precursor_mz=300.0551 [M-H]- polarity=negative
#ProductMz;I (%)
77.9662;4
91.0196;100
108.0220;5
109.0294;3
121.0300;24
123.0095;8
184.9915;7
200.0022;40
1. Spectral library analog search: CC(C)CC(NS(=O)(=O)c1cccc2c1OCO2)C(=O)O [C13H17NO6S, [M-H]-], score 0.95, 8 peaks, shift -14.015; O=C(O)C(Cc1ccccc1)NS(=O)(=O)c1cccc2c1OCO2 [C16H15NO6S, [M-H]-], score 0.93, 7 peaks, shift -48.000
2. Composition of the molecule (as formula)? C12H15NO6S
3. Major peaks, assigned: 200.0022 C7H6NO4S-, 184.9915 C7H5O4S-, 121.0300 C7H5O2-, 108.0220 C6H4O2-, 91.0196 C6H3O-
4. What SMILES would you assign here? N(C(C(=O)O)C(C)C)S(=O)(=O)c1cccc2c1OCO2
5. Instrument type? Bruker timsTOF Pro 2
6. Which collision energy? 40 eV
7. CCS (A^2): 159.9
